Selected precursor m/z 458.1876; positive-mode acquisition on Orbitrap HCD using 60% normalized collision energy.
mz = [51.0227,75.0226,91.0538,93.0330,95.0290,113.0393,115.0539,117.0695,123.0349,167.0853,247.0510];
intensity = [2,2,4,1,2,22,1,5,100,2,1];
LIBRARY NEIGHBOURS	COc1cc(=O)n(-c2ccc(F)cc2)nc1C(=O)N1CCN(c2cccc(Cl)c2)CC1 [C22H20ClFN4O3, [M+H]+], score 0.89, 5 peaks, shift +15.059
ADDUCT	[M+H]+
NEUTRAL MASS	457.1802
CANDIDATE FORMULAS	C27H24FN3O3 (+0.3 ppm), C11H30ClF2N9O4S (+1.1 ppm), C21H26F3N3O5 (-4.7 ppm); 101 CHNOPSFCl formulas within 5 ppm
FORMULA	C27H24FN3O3
FRAGMENTS	117.0695 C9H9+, 91.0538 C7H7+
SMILES	c1cccc(C(CCNC(=O)c2nn(-c3ccc(F)cc3)c(=O)cc2OC)c2ccccc2)c1
